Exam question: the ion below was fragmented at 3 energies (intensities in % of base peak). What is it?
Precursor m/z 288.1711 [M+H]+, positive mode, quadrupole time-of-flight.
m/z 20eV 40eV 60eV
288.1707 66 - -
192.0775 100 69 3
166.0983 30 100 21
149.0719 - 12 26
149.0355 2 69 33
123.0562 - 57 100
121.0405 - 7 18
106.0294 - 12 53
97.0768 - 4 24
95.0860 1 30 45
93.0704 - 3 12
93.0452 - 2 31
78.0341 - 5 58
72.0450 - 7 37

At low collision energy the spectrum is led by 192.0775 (C9H10N3O2+); at high energy, 123.0562 (C6H7N2O+) takes over.
Annotated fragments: 192.0775 C9H10N3O2+, 166.0983 C8H12N3O+, 149.0719 C8H9N2O+, 149.0355 C7H5N2O2+, 123.0562 C6H7N2O+, 121.0405 C6H5N2O+, 106.0294 C6H4NO+, 95.0860 C7H11+. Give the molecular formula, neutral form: C16H21N3O2. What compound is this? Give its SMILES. CN(C)C(=O)c1ccc(NC(=O)CC2=CCCCC2)nc1.
